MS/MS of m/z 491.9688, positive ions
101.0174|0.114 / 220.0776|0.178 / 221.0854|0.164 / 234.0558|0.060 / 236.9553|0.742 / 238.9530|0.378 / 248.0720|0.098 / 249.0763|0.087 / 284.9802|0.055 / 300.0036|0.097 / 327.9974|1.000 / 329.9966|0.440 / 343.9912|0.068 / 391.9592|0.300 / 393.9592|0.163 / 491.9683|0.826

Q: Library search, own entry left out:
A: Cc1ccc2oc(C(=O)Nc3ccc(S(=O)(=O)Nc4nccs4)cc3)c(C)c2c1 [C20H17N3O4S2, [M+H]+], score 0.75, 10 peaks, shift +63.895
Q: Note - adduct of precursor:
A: [M+H]+
Q: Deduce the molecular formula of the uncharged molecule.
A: C19H14BrN3O4S2
Q: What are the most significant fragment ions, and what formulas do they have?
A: 391.9592 C16H11BrNO4S+; 327.9974 C16H11BrNO2+; 248.0720 C16H10NO2+; 236.9553 C10H6BrO2+; 101.0174 C3H5N2S+
Q: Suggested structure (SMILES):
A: c1cnc(NS(=O)(=O)c2ccc(NC(=O)c3oc4ccc(Br)cc4c3C)cc2)s1
Q: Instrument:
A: Bruker timsTOF Pro 2
Q: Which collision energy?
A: 20/40/60 eV combined
Q: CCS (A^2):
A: 216.2
